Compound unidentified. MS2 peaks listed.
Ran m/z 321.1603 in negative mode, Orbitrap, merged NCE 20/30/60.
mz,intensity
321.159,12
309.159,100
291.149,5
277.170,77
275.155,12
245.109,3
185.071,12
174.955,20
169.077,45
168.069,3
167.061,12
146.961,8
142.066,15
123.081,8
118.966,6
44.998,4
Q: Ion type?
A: [M-H]-
Q: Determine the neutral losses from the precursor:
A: CO2 (carbon dioxide) to 277.170
Q: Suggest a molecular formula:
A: C20H22N2O2
Q: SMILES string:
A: CCC12C=C(C(=O)O)n3c4c(c5ccccc53)CCN(CCC1)C42
Q: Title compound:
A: Apovincaminic acid
